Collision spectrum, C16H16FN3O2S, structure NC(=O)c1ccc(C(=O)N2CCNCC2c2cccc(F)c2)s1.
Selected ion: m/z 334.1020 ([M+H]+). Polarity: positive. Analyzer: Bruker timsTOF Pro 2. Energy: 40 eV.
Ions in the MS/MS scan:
317.0737|3 "C16H14FN2O2S+",213.1386|7,199.0342|3,197.0387|39,170.0961|12,155.9937|3,153.9962|100 "C6H4NO2S+",110.9908|28,98.0605|79 "C5H8NO+"
CCS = 184.2
